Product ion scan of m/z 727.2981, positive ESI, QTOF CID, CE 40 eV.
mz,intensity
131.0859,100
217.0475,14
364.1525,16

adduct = [2M+H]+
formula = C20H20F3NO2
fragments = 217.0475 C10H8F3O2+, 131.0859 C10H11+
smiles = O=C(NC(c1ccccc1)C1CC1)c1ccc(COCC(F)(F)F)cc1
